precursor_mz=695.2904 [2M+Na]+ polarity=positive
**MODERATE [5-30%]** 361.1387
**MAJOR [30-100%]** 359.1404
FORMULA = C17H24N2O3S
INSTRUMENT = Bruker timsTOF Pro 2
COLLISION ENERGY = 20 eV
CCS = 257.9
